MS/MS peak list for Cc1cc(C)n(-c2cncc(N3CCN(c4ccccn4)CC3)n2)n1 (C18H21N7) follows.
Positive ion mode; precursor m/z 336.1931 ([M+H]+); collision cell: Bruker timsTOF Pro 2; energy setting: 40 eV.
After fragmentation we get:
# MAJOR [above 30% of base peak]
121.0768 216.1250
# MODERATE [5-30%]
78.0339 119.0607 136.0874 147.0918 189.1148 213.1138 242.1404 336.1924
# MINOR [below 5%]
94.0658 109.0763 120.0559 146.0716 173.0817 175.0970
